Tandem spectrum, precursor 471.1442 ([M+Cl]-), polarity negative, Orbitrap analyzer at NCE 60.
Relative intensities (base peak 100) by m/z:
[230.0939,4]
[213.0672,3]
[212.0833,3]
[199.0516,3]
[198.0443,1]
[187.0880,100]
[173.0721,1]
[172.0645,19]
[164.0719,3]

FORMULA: C23H24N4O5
SMILES: CCOC(=O)c1cccc(NC(=O)Cn2c(=O)c(CCC(=O)NC)nc3ccccc32)c1
NAME: ETHYL 3-(2-{3-[2-(METHYLCARBAMOYL)ETHYL]-2-OXO-1,2-DIHYDROQUINOXALIN-1-YL}ACETAMIDO)BENZOATE
